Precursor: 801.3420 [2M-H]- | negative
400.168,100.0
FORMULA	C21H24FN3O4
INSTRUMENT	Bruker timsTOF Pro 2
COLLISION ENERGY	40 eV
CCS	280.3
